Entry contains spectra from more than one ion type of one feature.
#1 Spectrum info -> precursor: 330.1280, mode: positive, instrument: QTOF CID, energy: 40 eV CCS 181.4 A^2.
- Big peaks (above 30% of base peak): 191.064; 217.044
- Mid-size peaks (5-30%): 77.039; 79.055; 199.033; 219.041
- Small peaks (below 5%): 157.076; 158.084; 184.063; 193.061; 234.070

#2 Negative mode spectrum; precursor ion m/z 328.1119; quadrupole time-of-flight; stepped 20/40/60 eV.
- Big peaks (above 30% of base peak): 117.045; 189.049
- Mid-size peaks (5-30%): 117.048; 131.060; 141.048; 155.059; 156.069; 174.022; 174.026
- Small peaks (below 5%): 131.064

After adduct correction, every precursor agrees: 329.1207 from 330.1280 as [M+H]+, 329.1192 from 328.1119 as [M-H]-.
- Chemical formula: C17H19N3O2S
- Label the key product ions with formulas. from the [M+H]+ precursor, 217.044 C11H9N2OS+, 199.033 C11H7N2S+, 191.064 C10H11N2S+, 79.055 C6H7+, 77.039 C6H5+
- SMILES: Cc1cc(-c2ncccc2NC(=O)NC2C=CC(CO)C2)cs1
